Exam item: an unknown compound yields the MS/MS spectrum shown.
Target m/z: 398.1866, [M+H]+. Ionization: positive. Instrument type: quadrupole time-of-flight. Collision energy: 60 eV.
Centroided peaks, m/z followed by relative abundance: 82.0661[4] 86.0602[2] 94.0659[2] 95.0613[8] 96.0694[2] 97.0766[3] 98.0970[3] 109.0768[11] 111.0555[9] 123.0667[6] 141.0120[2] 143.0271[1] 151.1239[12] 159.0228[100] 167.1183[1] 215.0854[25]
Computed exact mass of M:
397.1784
Elemental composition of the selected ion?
C17H28N5O4S+
Fragmentation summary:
151.1239 C9H15N2+, 111.0555 C5H7N2O+, 109.0768 C6H9N2+, 95.0613 C5H7N2+
Determine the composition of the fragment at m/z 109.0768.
C6H9N2+
Lost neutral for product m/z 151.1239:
C8H13N3O4S
Formula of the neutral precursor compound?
C17H27N5O4S
From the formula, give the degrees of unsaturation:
7
Anyone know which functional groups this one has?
alcohol, sulfonamide, pyrrolidine, pyrazole
Any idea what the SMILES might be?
CCc1noc(C2CC(O)CN2S(=O)(=O)c2c(C)nn(CC(C)C)c2C)n1
